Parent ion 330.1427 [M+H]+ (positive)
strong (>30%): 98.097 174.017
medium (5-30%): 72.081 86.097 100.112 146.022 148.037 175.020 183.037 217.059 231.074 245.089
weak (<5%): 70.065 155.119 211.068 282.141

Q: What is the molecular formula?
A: C15H18F3N3O2
Q: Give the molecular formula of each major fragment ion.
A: 245.089 C11H12F3N2O+; 174.017 C7H3F3NO+; 146.022 C6H3F3N+; 98.097 C6H12N+; 86.097 C5H12N+
Q: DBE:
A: 7
Q: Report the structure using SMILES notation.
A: CCCN1CCCN(C(=O)c2ccncc2C(F)(F)F)CC1=O
Q: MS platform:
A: Bruker timsTOF Pro 2
Q: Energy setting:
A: 40 eV
Q: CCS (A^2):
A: 166.9
